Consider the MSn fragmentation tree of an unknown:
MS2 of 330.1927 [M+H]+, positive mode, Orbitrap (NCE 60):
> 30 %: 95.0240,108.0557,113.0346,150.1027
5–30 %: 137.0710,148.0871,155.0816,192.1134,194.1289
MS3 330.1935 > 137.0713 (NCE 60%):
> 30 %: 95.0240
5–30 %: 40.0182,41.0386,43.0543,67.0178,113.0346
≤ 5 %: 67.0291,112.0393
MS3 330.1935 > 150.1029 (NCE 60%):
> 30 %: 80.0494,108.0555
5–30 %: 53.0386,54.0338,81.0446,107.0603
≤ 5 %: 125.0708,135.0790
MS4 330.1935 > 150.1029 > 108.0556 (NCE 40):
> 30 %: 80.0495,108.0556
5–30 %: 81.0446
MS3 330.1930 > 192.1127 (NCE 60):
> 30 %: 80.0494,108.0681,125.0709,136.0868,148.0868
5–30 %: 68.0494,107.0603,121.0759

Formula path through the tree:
C17H24N5O2+ -(C10H15N3O)-> C7H9N2O+
C17H24N5O2+ -(C9H12N2O2)-> C8H12N3+ -(C3H6)-> C5H6N3+
C17H24N5O2+ -(C7H10N2O)-> C10H14N3O+
{"formula": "C17H23N5O2", "smiles": "CC(C)n1ccc(C(=O)N(C)c2ccc(N3CCOCC3)nc2)n1"}
